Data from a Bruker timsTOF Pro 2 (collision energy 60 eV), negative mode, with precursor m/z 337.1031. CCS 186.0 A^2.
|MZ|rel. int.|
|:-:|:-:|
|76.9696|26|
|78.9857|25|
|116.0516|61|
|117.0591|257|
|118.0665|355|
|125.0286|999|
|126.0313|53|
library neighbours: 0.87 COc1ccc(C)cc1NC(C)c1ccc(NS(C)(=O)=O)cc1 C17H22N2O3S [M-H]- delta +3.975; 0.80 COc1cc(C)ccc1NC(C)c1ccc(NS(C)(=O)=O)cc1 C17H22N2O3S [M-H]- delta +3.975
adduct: [M-H]-
neutral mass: 338.1100
formula: C16H19FN2O3S
fragments: 118.0665 C8H8N-
rdbe: 8
smiles: COc1ccc(F)cc1NC(C)c1ccc(NS(C)(=O)=O)cc1
name: N-(4-{1-[(5-fluoro-2-methoxyphenyl)amino]ethyl}phenyl)methanesulfonamide
